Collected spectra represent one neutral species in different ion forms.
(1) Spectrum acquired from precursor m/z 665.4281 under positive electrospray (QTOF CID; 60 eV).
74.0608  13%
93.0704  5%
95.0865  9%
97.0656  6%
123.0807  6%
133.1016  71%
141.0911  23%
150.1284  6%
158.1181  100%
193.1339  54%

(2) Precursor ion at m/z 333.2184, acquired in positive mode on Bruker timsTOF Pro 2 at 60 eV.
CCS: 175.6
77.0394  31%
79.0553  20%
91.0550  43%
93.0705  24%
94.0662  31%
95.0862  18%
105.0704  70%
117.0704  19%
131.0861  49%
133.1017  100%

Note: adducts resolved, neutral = 332.2104 from 665.4281 as [2M+H]+, 332.2111 from 333.2184 as [M+H]+.
What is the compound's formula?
C19H28N2O3
Annotated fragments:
from the [2M+H]+ precursor, 193.1339 C11H17N2O+; 158.1181 C8H16NO2+; 141.0911 C8H13O2+; 133.1016 C10H13+; 74.0608 C3H8NO+
Compound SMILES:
Cc1cccc(C)c1CCNC(=O)NC1CCOC2(CCOC2)C1
